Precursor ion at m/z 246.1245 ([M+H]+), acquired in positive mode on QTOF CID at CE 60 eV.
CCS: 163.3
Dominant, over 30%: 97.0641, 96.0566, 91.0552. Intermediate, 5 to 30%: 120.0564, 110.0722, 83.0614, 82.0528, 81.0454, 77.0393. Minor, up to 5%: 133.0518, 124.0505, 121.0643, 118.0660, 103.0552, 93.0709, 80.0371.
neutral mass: 245.1164
precursor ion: C13H16N3O2+
fragments: 120.0564 C6H6N3+, 110.0722 C5H8N3+, 96.0566 C4H6N3+, 91.0552 C7H7+, 83.0614 C4H7N2+, 82.0528 C4H6N2+, 81.0454 C4H5N2+, 77.0393 C6H5+
diagnostic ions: 77.0393 = phenyl
formula: C13H15N3O2
rdbe: 8
smiles: Cc1cccc(OCC(=O)Nc2cc(C)n[nH]2)c1
